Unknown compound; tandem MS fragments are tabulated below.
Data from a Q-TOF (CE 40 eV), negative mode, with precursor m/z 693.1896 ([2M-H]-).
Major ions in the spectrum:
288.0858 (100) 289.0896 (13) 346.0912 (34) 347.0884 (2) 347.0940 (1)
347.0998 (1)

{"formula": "C15H16F3NO5", "smiles": "CC1CN(C(=O)c2ccc(OCC(=O)O)cc2)CC(C(F)(F)F)O1"}
